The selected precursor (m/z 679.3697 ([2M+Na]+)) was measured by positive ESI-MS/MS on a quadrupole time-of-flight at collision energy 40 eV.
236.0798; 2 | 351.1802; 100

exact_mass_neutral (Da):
328.1899
MolecularFormula:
C18H24N4O2
Major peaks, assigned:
351.1802 C18H24N4NaO2+
Top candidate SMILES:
CC1CN(C(=O)NCCc2ccn(-c3ccccc3)n2)CC(C)O1
